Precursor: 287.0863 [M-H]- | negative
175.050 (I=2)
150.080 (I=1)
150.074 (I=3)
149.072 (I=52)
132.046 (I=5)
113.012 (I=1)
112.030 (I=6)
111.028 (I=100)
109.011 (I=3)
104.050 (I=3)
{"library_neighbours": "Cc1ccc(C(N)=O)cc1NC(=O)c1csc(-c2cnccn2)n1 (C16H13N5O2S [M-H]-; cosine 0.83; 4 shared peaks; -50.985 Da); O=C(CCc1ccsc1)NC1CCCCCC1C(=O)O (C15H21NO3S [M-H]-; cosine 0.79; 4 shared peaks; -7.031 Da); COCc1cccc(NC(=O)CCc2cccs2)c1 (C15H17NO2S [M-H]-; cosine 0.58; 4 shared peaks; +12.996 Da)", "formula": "C15H16N2O2S", "fragments": "149.072 C8H9N2O-; 132.046 C8H6NO-; 111.028 C6H7S-", "smiles": "Cc1cc(C(=O)Nc2ccc(CC(N)=O)cc2)c(C)s1", "instrument": "Bruker timsTOF Pro 2", "collision_energy": "40 eV", "ccs": "175.0"}
